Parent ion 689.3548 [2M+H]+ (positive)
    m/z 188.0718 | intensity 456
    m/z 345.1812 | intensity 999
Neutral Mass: 344.1736
Formula: C19H24N2O4
Smiles: c1cc(N2CCCC2=O)ccc1C(=O)N1CCCC(CCC(=O)O)C1
Instrument: Bruker timsTOF Pro 2
Collision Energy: 40 eV
Ccs: 252.6
